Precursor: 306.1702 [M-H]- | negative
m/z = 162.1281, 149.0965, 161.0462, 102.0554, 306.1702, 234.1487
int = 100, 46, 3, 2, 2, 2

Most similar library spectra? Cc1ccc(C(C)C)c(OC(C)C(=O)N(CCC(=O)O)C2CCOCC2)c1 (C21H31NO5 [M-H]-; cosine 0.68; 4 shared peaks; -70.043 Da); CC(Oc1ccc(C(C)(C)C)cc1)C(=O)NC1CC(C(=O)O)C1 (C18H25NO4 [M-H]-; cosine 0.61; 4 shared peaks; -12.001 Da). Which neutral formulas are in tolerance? C18H26FNS (+1.6 ppm), C10H22FN7O3 (+2.2 ppm), C15H27F2NOS (-2.2 ppm), C17H25NO4 (-2.9 ppm); 6 CHNOPSFCl formulas within 5 ppm. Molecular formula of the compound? C17H25NO4. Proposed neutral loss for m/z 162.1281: C6H8O4. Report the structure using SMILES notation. O(c1cccc(C(C)(C)C)c1)C(C)C(=O)N(C)CCC(=O)O. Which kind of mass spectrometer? Orbitrap ID-X. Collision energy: 30% (normalized).
